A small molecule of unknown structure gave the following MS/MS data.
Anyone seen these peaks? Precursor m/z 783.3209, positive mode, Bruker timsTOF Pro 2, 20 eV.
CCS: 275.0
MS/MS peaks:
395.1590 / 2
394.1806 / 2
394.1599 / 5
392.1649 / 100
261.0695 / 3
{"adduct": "[2M+H]+", "formula": "C19H25N3O4S", "smiles": "Cc1c(C(=O)OCC(=O)NC(C)(C)C)sc2nc3n(c(=O)c12)CCCCC3"}
